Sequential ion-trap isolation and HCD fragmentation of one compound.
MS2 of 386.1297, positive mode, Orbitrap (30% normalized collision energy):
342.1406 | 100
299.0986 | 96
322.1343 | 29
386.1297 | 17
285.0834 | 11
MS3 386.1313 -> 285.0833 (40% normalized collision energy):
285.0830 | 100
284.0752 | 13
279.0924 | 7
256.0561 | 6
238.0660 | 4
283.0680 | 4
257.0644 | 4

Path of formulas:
C20H18F2N3O3+ -(C4H7NO2)-> C16H11F2N2O+
Adduct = [M+H]+
Formula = C20H17F2N3O3
Smiles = O=C(O)c1cn(-c2ccc(F)cc2)c2cc(N3CCNCC3)c(F)cc2c1=O
Name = Sarafloxacin
